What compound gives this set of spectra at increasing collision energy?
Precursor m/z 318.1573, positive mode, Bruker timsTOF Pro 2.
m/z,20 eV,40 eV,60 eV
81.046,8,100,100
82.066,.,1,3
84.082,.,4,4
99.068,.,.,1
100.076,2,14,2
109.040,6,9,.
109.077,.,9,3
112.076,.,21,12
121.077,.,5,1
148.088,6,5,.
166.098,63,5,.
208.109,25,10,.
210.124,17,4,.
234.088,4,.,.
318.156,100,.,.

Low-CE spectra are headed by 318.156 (C15H20N5O3+); high-CE spectra are headed by 81.046 (C4H5N2+).
adduct: [M+H]+
fragments: 210.124 C10H16N3O2+; 208.109 C10H14N3O2+; 166.098 C8H12N3O+; 112.076 C6H10NO+; 100.076 C5H10NO+; 81.046 C4H5N2+
formula: C15H19N5O3
smiles: CC1CN(C(=O)Cn2cccn2)CC(c2nc(C3CC3)no2)O1
